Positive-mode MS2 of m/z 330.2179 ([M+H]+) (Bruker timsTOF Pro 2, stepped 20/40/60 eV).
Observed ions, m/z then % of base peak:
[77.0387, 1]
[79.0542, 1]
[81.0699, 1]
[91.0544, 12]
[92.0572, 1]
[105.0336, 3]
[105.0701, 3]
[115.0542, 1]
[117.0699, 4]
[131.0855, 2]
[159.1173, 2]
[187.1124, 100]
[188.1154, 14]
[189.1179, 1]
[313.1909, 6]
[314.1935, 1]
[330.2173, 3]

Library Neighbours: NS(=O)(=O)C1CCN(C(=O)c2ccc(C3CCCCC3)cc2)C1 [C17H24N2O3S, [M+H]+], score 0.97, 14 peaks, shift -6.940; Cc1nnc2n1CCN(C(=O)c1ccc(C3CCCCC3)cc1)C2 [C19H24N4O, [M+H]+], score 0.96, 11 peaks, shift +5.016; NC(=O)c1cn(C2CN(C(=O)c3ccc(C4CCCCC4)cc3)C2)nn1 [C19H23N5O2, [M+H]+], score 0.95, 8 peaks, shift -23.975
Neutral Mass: 329.2103
Formula: C19H27N3O2
Fragments: 313.1909 C19H25N2O2+, 187.1124 C13H15O+, 91.0544 C7H7+
Diagnostic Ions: 105.0336 = benzoyl, 91.0544 = benzyl/tropylium
Groups: amide, urea, benzene ring, piperidine
Smiles: NC(=O)N1CCC(NC(=O)c2ccc(C3CCCCC3)cc2)CC1
